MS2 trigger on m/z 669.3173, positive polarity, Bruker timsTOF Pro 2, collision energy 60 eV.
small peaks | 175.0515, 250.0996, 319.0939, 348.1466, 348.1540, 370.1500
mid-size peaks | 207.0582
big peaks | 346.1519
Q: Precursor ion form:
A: [2M+Na]+
Q: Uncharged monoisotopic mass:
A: 323.1634
Q: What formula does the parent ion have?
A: C38H42N6NaO4+
Q: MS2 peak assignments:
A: 346.1519 C19H21N3NaO2+
Q: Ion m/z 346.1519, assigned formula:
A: C19H21N3NaO2+
Q: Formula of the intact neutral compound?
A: C19H21N3O2
Q: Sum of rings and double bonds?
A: 11
Q: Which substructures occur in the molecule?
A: amide, nitrile, benzene ring, pyridine
Q: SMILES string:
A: Cc1ccn(CC(=O)NCC(C)(C)c2ccccc2)c(=O)c1C#N
